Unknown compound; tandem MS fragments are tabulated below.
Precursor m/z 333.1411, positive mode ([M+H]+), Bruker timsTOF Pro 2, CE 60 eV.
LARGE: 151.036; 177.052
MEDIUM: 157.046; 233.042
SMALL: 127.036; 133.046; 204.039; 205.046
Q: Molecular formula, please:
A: C18H18F2N2O2
Q: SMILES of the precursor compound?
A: c1cc(C(=O)N2CCCNCC2)ccc1Oc1ccc(F)cc1F
